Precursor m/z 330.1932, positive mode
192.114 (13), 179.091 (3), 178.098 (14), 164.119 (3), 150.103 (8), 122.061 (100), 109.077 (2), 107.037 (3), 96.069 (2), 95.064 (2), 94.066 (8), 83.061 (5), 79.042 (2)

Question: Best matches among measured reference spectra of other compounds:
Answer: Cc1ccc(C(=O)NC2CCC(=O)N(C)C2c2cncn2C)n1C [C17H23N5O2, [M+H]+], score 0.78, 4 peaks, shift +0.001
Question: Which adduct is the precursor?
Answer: [M+H]+
Question: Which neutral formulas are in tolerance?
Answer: C17H23N5O2 (+2.3 ppm), C9H28ClN9S (-5.4 ppm), C12H23F4N5O (+6.2 ppm), C13H29ClFN3O3 (-6.8 ppm), C14H27N5O2S (-8.0 ppm); 27 CHNOPSFCl formulas within 10 ppm
Question: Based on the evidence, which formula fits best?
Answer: C17H23N5O2
Question: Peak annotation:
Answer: 192.114 C10H14N3O+; 178.098 C9H12N3O+; 122.061 C7H8NO+
Question: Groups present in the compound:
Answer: amide; lactam; imidazole
Question: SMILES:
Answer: CCc1[nH]ccc1C(=O)NC1CCC(=O)N(C)C1c1nccn1C
Question: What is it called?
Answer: 2-ethyl-N-[(2R,3R)-1-methyl-2-(1-methyl-1H-imidazol-2-yl)-6-oxopiperidin-3-yl]-1H-pyrrole-3-carboxamide
Question: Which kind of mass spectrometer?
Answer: Bruker timsTOF Pro 2
Question: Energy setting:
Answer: 40 eV
Question: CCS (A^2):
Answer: 182.6
